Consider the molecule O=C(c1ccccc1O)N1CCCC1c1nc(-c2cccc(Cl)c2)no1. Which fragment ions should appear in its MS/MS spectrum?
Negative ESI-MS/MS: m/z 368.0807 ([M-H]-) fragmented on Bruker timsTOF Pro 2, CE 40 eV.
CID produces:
Tall: 93.034 [C6H5O-], 118.031, 145.040 [C8H5N2O-], 170.060 [C11H8NO-], 188.070 [C11H10NO2-], 203.038. Medium: 138.054 [C7H8NO2-], 203.083.
CCS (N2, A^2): 191.1
